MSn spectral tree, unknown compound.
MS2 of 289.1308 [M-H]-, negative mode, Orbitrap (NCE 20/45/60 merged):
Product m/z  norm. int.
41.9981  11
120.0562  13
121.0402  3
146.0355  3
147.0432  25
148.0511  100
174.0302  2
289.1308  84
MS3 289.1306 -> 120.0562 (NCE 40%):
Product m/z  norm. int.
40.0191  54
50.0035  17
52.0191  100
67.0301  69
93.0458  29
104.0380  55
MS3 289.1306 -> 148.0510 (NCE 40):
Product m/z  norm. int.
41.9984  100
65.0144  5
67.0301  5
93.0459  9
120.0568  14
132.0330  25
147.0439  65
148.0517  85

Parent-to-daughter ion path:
C14H17N4O3- -(C8H11NO3)-> C6H6N3-
C14H17N4O3- -(C7H11NO2)-> C7H6N3O-
- MolecularFormula: C14H18N4O3
- Molecular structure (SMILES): O=C(CN1CCCC1CO)Nc1ccc2[nH]c(=O)[nH]c2c1
- Common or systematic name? 2-[(2R)-2-(hydroxymethyl)pyrrolidin-1-yl]-N-(2-oxo-2,3-dihydro-1H-1,3-benzodiazol-5-yl)acetamide
